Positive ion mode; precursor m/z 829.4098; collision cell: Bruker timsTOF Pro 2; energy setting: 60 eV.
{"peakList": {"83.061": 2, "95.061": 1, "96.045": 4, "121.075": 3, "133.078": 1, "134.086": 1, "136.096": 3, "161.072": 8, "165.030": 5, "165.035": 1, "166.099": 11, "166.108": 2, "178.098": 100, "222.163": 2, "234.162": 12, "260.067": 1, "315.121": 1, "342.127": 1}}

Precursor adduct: [2M+H]+. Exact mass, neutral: 414.2016. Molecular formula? C20H26N6O4. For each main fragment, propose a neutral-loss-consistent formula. 234.162 C13H20N3O+, 178.098 C9H12N3O+, 166.099 C8H12N3O+, 165.030 C7H5N2O3+, 161.072 C9H9N2O+. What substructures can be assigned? amide, lactam, nitro, pyridine, pyrazole. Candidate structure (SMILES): C1(c2cnn(C)c2)C(CNC(=O)c2cc([N+](=O)[O-])cnc2C)CC(=O)N1C(C)(C)C.
